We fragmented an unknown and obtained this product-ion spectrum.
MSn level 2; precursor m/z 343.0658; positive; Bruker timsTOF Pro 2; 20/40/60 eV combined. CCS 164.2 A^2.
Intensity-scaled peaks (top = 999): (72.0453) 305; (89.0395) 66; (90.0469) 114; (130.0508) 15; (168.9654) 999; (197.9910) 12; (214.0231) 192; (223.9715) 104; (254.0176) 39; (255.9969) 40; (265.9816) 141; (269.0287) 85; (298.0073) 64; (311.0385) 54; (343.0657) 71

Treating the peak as [M+H]+ leaves a neutral of 343.0658 - 1.0073 = 342.0585 Da.
Allowing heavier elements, C14H19BrN2O3 fits at +1.8 ppm (RDBE 6).
Diagnostic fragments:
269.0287 C11H14BrN2O+, loss of C3H6O2 (methyl acetate or propionic acid)
265.9816 C11H9BrNO2+, loss of C3H11NO
223.9715 C9H7BrNO+, loss of C5H13NO2
214.0231 C9H13BrN+, loss of C5H7NO3
168.9654 C7H6Br+, loss of C7H14N2O3
90.0469 C7H6+, loss of C7H14BrN2O3
72.0453 C3H6NO+, loss of C11H14BrNO2
Record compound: methyl 3-{[(3-bromophenyl)methyl](dimethylcarbamoyl)amino}propanoate [C14H19BrN2O3] COC(=O)CCN(Cc1cccc(Br)c1)C(=O)N(C)C
